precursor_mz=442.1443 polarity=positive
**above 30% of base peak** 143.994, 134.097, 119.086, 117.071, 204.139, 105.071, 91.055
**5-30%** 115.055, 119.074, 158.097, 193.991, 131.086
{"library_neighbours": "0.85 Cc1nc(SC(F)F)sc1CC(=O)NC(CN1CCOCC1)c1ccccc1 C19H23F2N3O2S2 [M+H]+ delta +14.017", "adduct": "[M+H]+", "neutral_mass": "441.1356", "candidate_formulas": "C17H24ClF4N5S (-1.6 ppm), C20H25F2N3O2S2 (+3.2 ppm), C22H20FN3O6 (+7.7 ppm); 234 CHNOPSFCl formulas within 10 ppm", "formula": "C20H25F2N3O2S2", "fragments": "193.991 C6H6F2NS2+; 158.097 C11H12N+; 131.086 C10H11+", "smiles": "Cc1ccc(C(CN2CCOCC2)NC(=O)Cc2sc(SC(F)F)nc2C)cc1", "instrument": "Bruker timsTOF Pro 2", "collision_energy": "60 eV", "ccs": "202.2"}
